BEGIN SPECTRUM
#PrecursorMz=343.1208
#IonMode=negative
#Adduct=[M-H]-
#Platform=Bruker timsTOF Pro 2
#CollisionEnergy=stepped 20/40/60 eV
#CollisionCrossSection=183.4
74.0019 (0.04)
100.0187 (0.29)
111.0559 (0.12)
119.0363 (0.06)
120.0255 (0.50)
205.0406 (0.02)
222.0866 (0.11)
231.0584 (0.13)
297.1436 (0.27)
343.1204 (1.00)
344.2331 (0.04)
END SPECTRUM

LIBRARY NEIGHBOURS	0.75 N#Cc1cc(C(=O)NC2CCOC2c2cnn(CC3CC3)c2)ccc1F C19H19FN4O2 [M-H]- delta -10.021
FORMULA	C17H17FN4O3
GROUPS	amide, nitrile, benzene ring, pyrazole, aryl fluoride
SMILES	CCn1cc(OC2COCC2NC(=O)c2ccc(F)c(C#N)c2)cn1
